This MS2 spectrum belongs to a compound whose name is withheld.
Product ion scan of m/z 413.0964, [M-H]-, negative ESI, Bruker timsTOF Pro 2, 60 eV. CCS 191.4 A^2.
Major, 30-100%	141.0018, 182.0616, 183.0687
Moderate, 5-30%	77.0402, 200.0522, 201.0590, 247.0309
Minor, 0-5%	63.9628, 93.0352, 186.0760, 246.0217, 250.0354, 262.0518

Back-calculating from [M-H]-, 413.0964 + 1.0073 yields a neutral mass of 414.1037 Da.
Accurate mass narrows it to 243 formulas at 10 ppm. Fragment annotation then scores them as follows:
C24H18N2O3S -0.3 ppm, 100%
C17H28Cl2O5S +0.5 ppm, 100%
C21H19FN2O4S -3.1 ppm, 100%
In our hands C21H19FN2O4S and C24H18N2O3S covered the product ions equally; we went with C21H19FN2O4S (-3.1 ppm, RDBE 13).
Observed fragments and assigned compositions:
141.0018 C6H5O2S-, loss of C15H13FN2O2
77.0402 C6H5-, loss of C15H13FN2O4S
63.9628 O2S-, loss of C21H18FN2O2
Interpreted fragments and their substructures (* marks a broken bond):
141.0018 *S(=O)(=O)c1ccccc1
77.0402 *c1ccccc1
Correct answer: COc1ccccc1N(CC(=O)Nc1cccc(F)c1)S(=O)(=O)c1ccccc1 with formula C21H19FN2O4S
